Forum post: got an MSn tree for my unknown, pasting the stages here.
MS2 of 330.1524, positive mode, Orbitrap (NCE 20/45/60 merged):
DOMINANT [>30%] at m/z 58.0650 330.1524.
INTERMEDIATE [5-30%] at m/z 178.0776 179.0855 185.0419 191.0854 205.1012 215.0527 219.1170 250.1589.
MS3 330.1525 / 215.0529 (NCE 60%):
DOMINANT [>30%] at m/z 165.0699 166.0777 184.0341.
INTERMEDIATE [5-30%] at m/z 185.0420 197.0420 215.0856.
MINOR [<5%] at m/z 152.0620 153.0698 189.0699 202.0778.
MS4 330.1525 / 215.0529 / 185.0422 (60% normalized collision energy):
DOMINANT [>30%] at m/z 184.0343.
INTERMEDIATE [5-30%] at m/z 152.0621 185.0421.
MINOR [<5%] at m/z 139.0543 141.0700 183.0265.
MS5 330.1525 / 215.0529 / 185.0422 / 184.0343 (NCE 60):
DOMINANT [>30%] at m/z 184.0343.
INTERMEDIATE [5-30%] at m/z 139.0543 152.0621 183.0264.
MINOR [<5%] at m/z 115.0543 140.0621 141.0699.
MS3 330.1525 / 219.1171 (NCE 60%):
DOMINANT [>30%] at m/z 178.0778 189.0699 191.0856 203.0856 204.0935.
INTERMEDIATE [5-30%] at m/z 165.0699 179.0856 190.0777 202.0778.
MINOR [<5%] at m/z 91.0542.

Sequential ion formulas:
C19H24NO2S+, minus C6H13NO gives C13H11OS+, minus CH2O gives C12H9S+, minus H gives C12H8S+
C19H24NO2S+, minus C2H9NO2S gives C17H15+
{"adduct": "[M+H]+", "formula": "C19H23NO2S", "smiles": "CN(C)CCCC1c2ccccc2-c2ccccc2CS1(=O)=O"}
